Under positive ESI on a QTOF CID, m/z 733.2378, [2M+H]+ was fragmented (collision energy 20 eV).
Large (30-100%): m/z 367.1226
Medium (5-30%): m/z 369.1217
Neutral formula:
C19H18N4O2S
Note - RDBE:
13
